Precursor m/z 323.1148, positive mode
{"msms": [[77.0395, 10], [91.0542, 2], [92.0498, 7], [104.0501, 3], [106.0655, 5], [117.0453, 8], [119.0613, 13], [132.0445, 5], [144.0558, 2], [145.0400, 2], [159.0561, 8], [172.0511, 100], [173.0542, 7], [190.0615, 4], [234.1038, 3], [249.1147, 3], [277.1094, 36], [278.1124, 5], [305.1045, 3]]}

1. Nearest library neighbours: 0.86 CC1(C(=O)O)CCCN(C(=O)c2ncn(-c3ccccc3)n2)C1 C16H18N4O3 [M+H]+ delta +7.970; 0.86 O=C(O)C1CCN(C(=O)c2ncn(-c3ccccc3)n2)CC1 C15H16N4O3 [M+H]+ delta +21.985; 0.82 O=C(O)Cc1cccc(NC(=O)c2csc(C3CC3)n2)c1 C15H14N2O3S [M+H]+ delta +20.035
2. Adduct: [M+H]+
3. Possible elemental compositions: C12H23ClF3O2P (-0.3 ppm), C10H14N10OS (+0.8 ppm), C17H14N4O3 (+2.9 ppm), C12H22F4OS2 (+8.4 ppm), C7H15ClF4N8 (+9.6 ppm); 61 CHNOPSFCl formulas within 10 ppm
4. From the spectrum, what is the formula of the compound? C17H14N4O3
5. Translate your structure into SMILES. O=C(O)Cc1cccc(NC(=O)c2ncn(-c3ccccc3)n2)c1
6. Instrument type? Bruker timsTOF Pro 2
7. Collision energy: 40 eV
8. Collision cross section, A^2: 181.9
